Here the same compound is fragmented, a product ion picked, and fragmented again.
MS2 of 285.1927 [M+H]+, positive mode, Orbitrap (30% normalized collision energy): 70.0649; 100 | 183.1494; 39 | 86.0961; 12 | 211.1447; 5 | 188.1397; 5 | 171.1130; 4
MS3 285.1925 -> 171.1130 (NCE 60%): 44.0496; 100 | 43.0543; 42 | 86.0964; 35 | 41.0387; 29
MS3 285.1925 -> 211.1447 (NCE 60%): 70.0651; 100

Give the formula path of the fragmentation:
C13H25N4O3+ -(C5H10N2O)-> C8H15N2O2+
C13H25N4O3+ -(C2H6N2O)-> C11H19N2O2+
Top-ranked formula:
C13H24N4O3
Any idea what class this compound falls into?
Amino acids, peptides, and analogues
Can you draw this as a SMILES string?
CC(C)CC(NC(=O)C1CCCN1)C(=O)NCC(N)=O
Compound:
Melanostatin
Known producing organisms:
Streptomyces clavifer
